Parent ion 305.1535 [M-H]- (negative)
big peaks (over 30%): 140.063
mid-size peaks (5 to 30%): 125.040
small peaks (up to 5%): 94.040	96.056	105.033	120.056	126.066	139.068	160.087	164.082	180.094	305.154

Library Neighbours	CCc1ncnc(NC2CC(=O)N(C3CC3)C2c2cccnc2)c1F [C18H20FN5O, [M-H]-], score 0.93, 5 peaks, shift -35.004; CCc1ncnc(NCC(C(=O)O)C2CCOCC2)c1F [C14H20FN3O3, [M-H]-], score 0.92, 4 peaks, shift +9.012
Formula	C14H19FN6O
Smiles	CCc1ncnc(NC2CCc3nc(COC)nn3C2)c1F
Instrument	Bruker timsTOF Pro 2
Collision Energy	40 eV
Ccs	178.1
